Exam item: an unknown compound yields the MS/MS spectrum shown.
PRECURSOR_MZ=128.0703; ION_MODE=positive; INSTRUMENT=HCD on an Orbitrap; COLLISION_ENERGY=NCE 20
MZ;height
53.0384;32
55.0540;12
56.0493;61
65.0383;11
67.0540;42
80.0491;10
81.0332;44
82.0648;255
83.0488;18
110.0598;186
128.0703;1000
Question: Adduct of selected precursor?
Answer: [M+H]+
Question: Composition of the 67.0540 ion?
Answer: C5H7+
Question: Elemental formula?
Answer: C6H9NO2
Question: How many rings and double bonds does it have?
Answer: 3
Question: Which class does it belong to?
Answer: Organic acids and derivatives > Carboxylic acids and derivatives
Question: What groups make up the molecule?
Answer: carboxylic acid; secondary amine; pyrrolidine
Question: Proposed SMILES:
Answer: O=C(O)C12CC(CN1)C2
